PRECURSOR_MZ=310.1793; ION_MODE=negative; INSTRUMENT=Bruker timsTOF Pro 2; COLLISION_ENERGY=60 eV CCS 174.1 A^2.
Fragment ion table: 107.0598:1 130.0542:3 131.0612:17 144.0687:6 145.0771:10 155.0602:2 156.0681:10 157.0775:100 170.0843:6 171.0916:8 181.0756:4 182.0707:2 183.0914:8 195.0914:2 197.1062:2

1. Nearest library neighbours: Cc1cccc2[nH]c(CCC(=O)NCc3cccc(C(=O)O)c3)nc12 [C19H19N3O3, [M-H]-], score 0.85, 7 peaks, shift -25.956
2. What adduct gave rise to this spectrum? [M-H]-
3. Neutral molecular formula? C16H21N7
4. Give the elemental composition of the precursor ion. C16H20N7-
5. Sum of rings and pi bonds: 10
6. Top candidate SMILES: [nH]1c(C2CCCN(Cc3nnnn3C)C2)nc2cc(C)ccc12
